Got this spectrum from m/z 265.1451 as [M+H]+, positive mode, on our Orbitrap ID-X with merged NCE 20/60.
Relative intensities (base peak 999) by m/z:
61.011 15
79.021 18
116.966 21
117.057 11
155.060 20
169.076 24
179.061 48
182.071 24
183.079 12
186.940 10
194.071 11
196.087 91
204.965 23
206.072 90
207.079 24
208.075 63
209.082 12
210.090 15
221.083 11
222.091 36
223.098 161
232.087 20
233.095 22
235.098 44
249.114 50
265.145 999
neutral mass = 264.1375
precursor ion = C16H17N4+
formula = C16H16N4
rdbe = 11
smiles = CC1CCc2nc(N)c(C#N)c(-c3cccnc3)c2C1
